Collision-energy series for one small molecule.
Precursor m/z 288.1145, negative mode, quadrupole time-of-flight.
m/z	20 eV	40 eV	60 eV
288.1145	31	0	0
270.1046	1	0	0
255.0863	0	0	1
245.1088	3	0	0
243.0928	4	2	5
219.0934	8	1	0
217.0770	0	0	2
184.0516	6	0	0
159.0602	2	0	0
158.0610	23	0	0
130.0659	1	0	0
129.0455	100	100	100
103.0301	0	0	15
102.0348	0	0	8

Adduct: [M-H]-
Fragments: 158.0610 C10H8NO-, 129.0455 C8H5N2-
Formula: C18H15N3O
Smiles: c1cccc(C2CC2NC(=O)c2ccnc3ccncc23)c1
Name: N-(2-phenylcyclopropyl)-1,6-naphthyridine-4-carboxamide
